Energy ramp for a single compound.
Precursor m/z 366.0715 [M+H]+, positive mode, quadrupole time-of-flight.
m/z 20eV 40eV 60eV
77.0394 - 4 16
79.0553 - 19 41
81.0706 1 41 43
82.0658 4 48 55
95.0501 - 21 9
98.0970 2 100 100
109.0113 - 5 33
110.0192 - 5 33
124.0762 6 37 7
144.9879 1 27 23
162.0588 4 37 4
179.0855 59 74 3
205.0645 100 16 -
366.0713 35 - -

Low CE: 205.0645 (C7H13N2O3S+) most intense. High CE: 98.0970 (C6H12N+) most intense.
List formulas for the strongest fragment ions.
205.0645 C7H13N2O3S+; 179.0855 C6H15N2O2S+; 162.0588 C6H12NO2S+; 144.9879 C6H6ClS+; 124.0762 C7H10NO+; 110.0192 C6H6S+; 109.0113 C6H5S+; 98.0970 C6H12N+
Which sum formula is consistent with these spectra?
C13H20ClN3O3S2
Translate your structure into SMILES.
NS(=O)(=O)CC1CCN(C(=O)NCCc2ccc(Cl)s2)CC1
